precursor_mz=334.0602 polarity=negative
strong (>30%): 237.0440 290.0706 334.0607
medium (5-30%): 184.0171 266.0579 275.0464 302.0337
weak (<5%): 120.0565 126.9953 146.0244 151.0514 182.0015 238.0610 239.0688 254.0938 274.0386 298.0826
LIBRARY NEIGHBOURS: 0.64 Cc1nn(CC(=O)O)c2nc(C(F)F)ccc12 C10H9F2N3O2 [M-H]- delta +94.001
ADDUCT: [M-H]-
FORMULA: C15H14ClN3O4
FRAGMENTS: 302.0337 C14H9ClN3O3-; 290.0706 C14H13ClN3O2-; 266.0579 C14H8N3O3-; 184.0171 C8H7ClNO2-; 151.0514 C7H7N2O2-
NEUTRAL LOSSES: CH4O (methanol) to 302.0337, CO2 (carbon dioxide) to 290.0706
GROUPS: ester, amide, phenol, methoxy, benzene ring, pyrazole, aryl chloride
SMILES: COC(=O)c1n[nH]c2c1CN(C(=O)c1cc(O)ccc1Cl)CC2
INSTRUMENT: Bruker timsTOF Pro 2
COLLISION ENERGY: 20 eV
CCS: 172.2
